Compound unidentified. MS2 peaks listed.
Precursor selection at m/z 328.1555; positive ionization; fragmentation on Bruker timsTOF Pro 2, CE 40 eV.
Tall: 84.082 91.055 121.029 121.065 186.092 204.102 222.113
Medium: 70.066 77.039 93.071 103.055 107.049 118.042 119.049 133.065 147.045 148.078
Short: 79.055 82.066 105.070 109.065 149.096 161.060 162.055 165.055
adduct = [M+H]+
formula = C19H21NO4
smiles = CC1COc2ccccc2CN1CCOc1cccc(C(=O)O)c1
